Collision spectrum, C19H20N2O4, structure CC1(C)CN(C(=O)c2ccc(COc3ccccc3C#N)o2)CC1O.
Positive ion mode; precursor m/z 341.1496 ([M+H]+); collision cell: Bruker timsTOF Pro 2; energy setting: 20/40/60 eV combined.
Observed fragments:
Major (30-100%):
108.021 223.121 341.151
Moderate (5-30%):
80.026 81.034 98.097 170.061 177.115 194.118 198.056 204.102 205.110 222.113 226.050 323.139
Minor (0-5%):
82.066 115.054 162.091 190.087
CCS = 179.8
